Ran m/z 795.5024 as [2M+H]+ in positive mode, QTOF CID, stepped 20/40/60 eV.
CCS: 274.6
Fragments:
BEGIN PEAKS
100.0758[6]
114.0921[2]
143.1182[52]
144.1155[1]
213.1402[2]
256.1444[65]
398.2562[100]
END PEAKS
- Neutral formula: C22H31N5O2
- formula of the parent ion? C44H63N10O4+
- Main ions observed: 398.2562 C22H32N5O2+, 256.1444 C15H18N3O+, 143.1182 C7H15N2O+, 100.0758 C5H10NO+
- Elucidated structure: O=C(NC(c1nc2ccccc2[nH]1)C1CCCCC1)N1CC(N2CCC(O)C2)C1
- Molecule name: N-[(1H-1,3-benzodiazol-2-yl)(cyclohexyl)methyl]-3-[(3R)-3-hydroxypyrrolidin-1-yl]azetidine-1-carboxamide
